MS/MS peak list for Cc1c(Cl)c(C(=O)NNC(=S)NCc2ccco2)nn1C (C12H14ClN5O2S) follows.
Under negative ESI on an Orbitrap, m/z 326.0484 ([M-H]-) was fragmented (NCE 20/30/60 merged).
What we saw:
187.0377 | 100 / 71.9780 | 34 / 211.0251 | 30 / 57.9750 | 16 / 57.0087 | 13 CHN2O- / 326.0464 | 13 / 292.0588 | 10 / 228.9940 | 10 / 153.0115 | 4
